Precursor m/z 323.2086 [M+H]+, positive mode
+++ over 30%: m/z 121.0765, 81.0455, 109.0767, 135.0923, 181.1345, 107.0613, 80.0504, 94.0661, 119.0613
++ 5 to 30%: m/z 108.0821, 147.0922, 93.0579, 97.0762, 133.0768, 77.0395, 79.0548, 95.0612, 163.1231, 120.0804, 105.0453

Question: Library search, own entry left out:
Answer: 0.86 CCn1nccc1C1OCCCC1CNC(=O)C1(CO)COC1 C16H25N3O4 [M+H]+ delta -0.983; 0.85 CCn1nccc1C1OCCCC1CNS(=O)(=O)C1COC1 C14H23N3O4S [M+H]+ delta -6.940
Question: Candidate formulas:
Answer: C9H26N10OS (+0.5 ppm), C16H26N4O3 (+2.6 ppm), C14H28F2N4S (+3.3 ppm), C10H27N8O2P (+5.8 ppm); 17 CHNOPSFCl formulas within 10 ppm
Question: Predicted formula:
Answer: C16H26N4O3
Question: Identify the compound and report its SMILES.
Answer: CCn1nccc1C1OCCCC1CNC(=O)NC1CCOC1
Question: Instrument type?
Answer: Bruker timsTOF Pro 2
Question: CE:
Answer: 60 eV
Question: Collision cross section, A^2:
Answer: 169.7
